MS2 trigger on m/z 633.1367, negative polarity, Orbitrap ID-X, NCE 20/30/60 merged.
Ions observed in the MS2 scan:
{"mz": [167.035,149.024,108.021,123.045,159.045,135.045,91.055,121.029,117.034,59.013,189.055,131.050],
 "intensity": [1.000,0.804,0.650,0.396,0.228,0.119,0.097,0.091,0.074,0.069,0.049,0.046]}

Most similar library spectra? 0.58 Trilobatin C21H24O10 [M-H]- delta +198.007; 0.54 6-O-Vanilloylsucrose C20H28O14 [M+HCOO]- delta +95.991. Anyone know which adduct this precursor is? [M+Cl]-. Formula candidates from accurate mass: C24H32Cl2F4N6OS (+0.3 ppm), C30H30O13 (-2.2 ppm), C37H27ClF4O (-2.3 ppm); 444 CHNOPSFCl formulas within 5 ppm. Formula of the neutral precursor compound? C30H30O13. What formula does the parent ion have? C30H30ClO13-. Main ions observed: 167.035 C8H7O4-, 159.045 C10H7O2-, 149.024 C8H5O3-, 135.045 C8H7O2-, 123.045 C7H7O2-, 121.029 C7H5O2-, 108.021 C6H4O2-, 91.055 C7H7-. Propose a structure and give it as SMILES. O=C1C=CC(O)(CC(=O)OCC2OC(OC(=O)CC3(O)C=CC(=O)C=C3)C(OC(=O)Cc3ccccc3)C(O)C2O)C=C1. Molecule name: Jacaglabroside b.
